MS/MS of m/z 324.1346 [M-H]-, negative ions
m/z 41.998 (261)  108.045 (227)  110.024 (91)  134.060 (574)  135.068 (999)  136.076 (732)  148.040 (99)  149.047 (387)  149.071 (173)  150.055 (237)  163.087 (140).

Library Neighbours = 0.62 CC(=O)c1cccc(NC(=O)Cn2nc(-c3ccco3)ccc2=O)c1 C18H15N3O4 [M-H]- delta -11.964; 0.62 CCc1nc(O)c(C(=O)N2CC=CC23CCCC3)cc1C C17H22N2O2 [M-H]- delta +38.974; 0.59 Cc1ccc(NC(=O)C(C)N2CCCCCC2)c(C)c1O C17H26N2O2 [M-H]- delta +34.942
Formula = C18H19N3O3
Precursor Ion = C18H18N3O3-
Smiles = CC(=O)c1ccc(NC(=O)Cn2nc3c(cc2=O)CCCC3)cc1
Instrument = Orbitrap ID-X
Collision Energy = NCE 60%
